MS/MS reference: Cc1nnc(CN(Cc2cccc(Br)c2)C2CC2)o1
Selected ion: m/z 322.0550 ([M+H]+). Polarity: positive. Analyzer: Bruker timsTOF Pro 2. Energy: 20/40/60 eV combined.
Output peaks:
SHORT (≤ 5 %)	263.019,322.056 [C14H17BrN3O+]
MEDIUM (5–30 %)	89.039 [C7H5+],90.047 [C7H6+]
TALL (> 30 %)	168.965 [C7H6Br+],238.023 [C11H13BrN+]
